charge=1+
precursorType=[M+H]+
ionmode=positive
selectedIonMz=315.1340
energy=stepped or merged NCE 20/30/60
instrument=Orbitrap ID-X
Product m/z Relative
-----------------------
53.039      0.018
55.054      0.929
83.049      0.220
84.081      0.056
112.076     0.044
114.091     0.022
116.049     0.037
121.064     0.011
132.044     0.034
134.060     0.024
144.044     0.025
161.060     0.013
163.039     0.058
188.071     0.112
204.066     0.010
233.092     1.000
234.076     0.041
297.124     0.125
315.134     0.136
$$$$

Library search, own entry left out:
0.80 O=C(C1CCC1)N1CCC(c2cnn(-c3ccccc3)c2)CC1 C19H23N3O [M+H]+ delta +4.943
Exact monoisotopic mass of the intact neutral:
314.1267
Which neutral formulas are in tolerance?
C17H18N2O4 (+0.2 ppm), C15H20F2N2OS (+0.9 ppm), C17H24ClFS (-1.3 ppm), C13H22F3O3P (+2.7 ppm), C10H15F5N6 (-3.5 ppm); 24 CHNOPSFCl formulas within 5 ppm
Suggest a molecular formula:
C17H18N2O4
Formula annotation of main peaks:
297.124 C17H17N2O3+, 233.092 C12H13N2O3+, 188.071 C11H10NO2+, 116.049 C8H6N+, 112.076 C6H10NO+, 84.081 C5H10N+, 83.049 C5H7O+, 55.054 C4H7+
Ring/double-bond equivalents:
10
functional_groups:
amide; benzene ring
Enter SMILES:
O=C(NCc1cc(-c2ccc3c(c2)OCCO3)on1)C1CCC1
